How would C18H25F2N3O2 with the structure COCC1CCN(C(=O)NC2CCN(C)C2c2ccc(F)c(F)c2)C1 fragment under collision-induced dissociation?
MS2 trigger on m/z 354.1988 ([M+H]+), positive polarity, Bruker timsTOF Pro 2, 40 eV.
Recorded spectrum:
strong (>30%): 116.107 196.094 239.100
medium (5-30%): 82.066 84.081 99.081 142.087 153.052 165.051 182.078 194.078
weak (<5%): 110.061 112.076 127.036 164.034 182.041
